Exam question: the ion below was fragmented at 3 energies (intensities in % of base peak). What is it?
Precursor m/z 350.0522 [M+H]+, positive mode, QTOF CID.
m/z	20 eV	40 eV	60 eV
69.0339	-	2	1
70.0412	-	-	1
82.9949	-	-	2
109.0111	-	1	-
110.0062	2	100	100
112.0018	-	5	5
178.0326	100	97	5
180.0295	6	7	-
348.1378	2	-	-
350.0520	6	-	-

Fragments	178.0326 C9H8NOS+
Formula	C16H15NO4S2
Smiles	c1(-c2nc(COc3ccc(S(C)(=O)=O)cc3)c(C)o2)cccs1
Name	4-[(4-methanesulfonylphenoxy)methyl]-5-methyl-2-(thiophen-2-yl)-1,3-oxazole
